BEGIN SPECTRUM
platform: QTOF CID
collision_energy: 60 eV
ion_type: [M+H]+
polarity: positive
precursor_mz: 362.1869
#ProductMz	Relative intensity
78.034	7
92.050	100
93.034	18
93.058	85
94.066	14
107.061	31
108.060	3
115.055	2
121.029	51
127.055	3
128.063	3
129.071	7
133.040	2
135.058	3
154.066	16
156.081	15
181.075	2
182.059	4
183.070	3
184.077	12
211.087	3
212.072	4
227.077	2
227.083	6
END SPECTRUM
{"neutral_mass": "361.1790", "precursor_ion": "C22H24N3O2+", "formula": "C22H23N3O2", "rdbe": "13", "smiles": "CC(C)N(Cc1cccnc1)C(=O)c1cccc(OCc2cccnc2)c1"}
